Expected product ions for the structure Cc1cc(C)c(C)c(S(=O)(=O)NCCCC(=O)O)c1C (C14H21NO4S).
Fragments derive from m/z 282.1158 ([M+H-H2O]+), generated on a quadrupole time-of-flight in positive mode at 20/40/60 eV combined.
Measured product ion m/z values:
High (> 30 %): [133.102 [C10H13+]]
Mid (5–30 %): [77.039 [C6H5+] 79.054 91.055 105.070 115.055 [C9H7+] 117.071 [C9H9+]]
Low (≤ 5 %): [93.070]
